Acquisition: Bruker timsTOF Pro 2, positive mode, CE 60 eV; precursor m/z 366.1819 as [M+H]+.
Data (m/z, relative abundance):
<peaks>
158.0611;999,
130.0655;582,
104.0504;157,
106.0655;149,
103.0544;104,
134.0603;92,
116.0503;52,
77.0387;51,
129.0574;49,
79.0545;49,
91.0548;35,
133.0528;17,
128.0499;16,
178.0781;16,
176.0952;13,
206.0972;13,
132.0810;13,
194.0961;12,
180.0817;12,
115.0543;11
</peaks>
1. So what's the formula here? C21H23N3O3
2. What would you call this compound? 3-amino-7-(2-phenylmorpholine-4-carbonyl)-2,3,4,5-tetrahydro-1H-1-benzazepin-2-one
3. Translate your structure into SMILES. NC1CCc2cc(C(=O)N3CCOC(c4ccccc4)C3)ccc2NC1=O
